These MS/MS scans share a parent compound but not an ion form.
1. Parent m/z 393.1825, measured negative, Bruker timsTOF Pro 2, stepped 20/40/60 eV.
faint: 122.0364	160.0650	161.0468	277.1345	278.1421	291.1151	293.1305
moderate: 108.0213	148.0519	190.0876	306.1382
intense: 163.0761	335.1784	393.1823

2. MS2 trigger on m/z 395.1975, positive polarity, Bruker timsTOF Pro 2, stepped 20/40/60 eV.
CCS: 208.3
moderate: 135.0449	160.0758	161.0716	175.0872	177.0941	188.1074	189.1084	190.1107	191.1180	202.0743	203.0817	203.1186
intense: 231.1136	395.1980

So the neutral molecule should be 394.1898 from 393.1825 as [M-H]-, 394.1902 from 395.1975 as [M+H]+.
{"formula": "C23H26N2O4", "fragments": "from the [M-H]- precursor, 335.1784 C21H23N2O2-; 306.1382 C19H18N2O2-; 190.0876 C11H12NO2-; 163.0761 C10H11O2-; 108.0213 C6H4O2-", "smiles": "CCN1C(=O)CCc2cc(NC(=O)COc3cccc4c3OC(C)(C)C4)ccc21", "name": "2-[(2,2-dimethyl-2,3-dihydro-1-benzofuran-7-yl)oxy]-N-(1-ethyl-2-oxo-1,2,3,4-tetrahydroquinolin-6-yl)acetamide"}
